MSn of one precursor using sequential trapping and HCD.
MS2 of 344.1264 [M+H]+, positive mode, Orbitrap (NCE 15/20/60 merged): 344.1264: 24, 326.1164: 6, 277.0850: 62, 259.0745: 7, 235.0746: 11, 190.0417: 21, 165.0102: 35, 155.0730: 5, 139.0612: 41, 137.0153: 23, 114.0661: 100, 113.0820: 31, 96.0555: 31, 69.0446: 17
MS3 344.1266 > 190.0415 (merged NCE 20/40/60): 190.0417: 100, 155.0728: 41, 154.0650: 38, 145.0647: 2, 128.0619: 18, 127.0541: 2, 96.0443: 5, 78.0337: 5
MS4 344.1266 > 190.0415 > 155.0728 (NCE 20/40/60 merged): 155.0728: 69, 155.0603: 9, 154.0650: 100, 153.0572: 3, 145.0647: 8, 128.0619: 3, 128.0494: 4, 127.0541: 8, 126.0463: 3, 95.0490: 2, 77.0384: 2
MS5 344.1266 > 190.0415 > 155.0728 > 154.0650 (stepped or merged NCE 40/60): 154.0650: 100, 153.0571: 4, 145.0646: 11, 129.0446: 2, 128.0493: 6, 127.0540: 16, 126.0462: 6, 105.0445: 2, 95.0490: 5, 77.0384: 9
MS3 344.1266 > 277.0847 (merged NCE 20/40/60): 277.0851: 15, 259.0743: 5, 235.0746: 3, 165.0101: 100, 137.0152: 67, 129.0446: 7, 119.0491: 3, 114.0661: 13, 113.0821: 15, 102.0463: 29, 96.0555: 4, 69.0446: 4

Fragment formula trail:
C17H19ClN5O+ -(C6H10N4O)-> C11H9ClN+ -(Cl)-> C11H9N+ -(H)-> C11H8N+
C17H19ClN5O+ -(C4H5N)-> C13H14ClN4O+
Best-fit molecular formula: C17H18ClN5O
Write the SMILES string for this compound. c1cc(C(CC(=O)NCc2ncn(C)n2)n2cccc2)ccc1Cl
